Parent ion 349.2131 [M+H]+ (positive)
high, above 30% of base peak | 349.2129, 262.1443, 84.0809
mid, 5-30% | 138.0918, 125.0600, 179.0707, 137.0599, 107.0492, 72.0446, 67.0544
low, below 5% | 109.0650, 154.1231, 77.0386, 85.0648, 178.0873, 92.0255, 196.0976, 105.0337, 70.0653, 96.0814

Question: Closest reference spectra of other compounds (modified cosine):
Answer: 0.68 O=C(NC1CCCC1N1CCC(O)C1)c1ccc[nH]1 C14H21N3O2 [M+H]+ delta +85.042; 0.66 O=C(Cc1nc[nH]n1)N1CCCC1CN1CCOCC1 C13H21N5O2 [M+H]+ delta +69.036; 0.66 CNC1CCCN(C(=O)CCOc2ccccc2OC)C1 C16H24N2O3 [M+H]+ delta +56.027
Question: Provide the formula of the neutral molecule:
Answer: C19H28N2O4
Question: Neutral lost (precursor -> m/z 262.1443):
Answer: C4H9NO
Question: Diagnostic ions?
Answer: 77.0386 = phenyl
Question: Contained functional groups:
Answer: amide, alcohol, methoxy, tertiary amine, benzene ring, pyrrolidine
Question: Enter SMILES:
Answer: COc1cccc(OCCC(=O)NC2CCCC2N2CCC(O)C2)c1
Question: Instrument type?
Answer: Bruker timsTOF Pro 2
Question: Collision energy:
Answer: 20/40/60 eV combined
Question: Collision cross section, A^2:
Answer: 180.1
